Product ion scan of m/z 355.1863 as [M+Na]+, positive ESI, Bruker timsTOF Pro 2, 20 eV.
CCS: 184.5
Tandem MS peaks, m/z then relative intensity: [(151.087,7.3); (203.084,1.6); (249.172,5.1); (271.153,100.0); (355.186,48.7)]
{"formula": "C16H24N6O2", "smiles": "c1(C)noc(C2CN(C(=O)c3cn(C)nc3C(C)C)CCN2C)n1"}
